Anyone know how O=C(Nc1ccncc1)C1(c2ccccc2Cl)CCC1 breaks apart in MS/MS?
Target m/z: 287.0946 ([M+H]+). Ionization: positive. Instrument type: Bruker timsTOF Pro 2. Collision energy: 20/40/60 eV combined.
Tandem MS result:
287.0954 100 "C16H16ClN2O+", 259.0641 19 "C14H12ClN2O+", 165.0472 53 "C10H10Cl+", 137.0159 17 "C8H6Cl+", 130.0782 54 "C10H10+", 129.0704 44 "C10H9+", 128.0625 16 "C10H8+", 127.0547 6 "C10H7+",
125.0158 35 "C7H6Cl+", 115.0548 18 "C9H7+", 102.0467 6 "C8H6+", 101.0391 7 "C8H5+", 96.0449 21 "C5H6NO+", 95.0609 19 "C5H7N2+"
Collision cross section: 167.3
